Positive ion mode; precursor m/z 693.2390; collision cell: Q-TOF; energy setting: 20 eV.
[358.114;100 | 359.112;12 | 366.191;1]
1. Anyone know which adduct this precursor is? [2M+Na]+
2. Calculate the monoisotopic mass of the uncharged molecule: 335.1245
3. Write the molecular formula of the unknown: C17H16F3N3O
4. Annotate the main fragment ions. 358.114 C17H16F3N3NaO+
